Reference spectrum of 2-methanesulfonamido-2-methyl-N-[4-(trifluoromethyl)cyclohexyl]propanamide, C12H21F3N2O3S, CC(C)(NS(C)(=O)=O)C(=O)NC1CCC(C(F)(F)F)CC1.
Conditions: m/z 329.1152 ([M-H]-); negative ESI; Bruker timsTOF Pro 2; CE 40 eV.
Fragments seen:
- Abundant (30-100%): 251.1384
- Less abundant (5-30%): 93.9973 / 134.0282 / 211.1257 / 231.1322
- Low abundance (0-5%): 68.9963 / 101.0721 / 234.1114 / 329.1161
Ion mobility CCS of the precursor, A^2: 170.8
